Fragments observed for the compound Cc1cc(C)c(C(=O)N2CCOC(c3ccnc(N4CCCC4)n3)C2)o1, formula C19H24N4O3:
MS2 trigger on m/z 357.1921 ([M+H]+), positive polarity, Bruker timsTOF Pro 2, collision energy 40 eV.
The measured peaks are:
122.0608 3
123.0450 100
150.0671 9
164.1187 2
166.0873 56
190.0982 4
192.1140 35
261.1342 7
